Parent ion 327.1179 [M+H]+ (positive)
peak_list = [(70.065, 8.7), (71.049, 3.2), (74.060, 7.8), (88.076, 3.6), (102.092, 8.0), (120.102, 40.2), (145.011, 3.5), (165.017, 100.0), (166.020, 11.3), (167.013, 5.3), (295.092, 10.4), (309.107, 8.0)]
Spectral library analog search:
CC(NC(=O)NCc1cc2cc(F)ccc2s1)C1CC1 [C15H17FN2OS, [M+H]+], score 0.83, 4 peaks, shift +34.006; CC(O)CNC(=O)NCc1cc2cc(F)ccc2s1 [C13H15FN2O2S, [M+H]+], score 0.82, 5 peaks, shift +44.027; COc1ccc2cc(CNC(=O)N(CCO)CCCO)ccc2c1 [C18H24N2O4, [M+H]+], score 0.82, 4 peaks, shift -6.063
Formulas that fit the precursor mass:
C15H17ClF2N4 (-1.1 ppm), C15H19FN2O3S (+1.8 ppm), C13H21F3N2S2 (+2.4 ppm), C13H16F2N6S (-5.8 ppm), C15H22ClF3S (+7.2 ppm); 63 CHNOPSFCl formulas within 10 ppm
Formula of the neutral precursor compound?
C15H19FN2O3S
Key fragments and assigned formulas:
309.107 C15H18FN2O2S+; 295.092 C14H16FN2O2S+; 165.017 C9H6FS+; 120.102 C5H14NO2+; 70.065 C4H8N+
Translate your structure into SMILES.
COCCC(CO)NC(=O)NCc1cc2cc(F)ccc2s1
Instrument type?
Bruker timsTOF Pro 2
Collision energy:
stepped 20/40/60 eV
CCS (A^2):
173.8
